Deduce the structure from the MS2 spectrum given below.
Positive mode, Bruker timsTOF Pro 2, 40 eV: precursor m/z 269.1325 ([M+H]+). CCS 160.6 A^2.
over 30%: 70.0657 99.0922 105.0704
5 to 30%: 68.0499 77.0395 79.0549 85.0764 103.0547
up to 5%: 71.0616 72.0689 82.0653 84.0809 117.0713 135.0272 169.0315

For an [M+H]+ ion, the uncharged species has mass 269.1325 - 1.0073 = 268.1252 Da.
Accurate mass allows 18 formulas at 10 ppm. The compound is C13H20N2O2S (+2.5 ppm, 5 rings plus double bonds).
Fragment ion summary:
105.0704 C8H9+, loss of C5H12N2O2S
99.0922 C5H11N2+, loss of C8H10O2S
85.0764 C4H9N2+, loss of C9H12O2S
70.0657 C4H8N+, loss of C9H13NO2S; pyrrolinium (proline/pyrrolidine immonium)
68.0499 C4H6N+, loss of C9H15NO2S
Explained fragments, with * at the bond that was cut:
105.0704 *c1ccccc1CC
99.0922 *N(C)C1CCNC1
85.0764 *N(*)C1CCNC1
70.0657 *C1CCNC1
Candidate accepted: N(C)(C1CCNC1)S(=O)(=O)c1ccccc1CC, C13H20N2O2S.
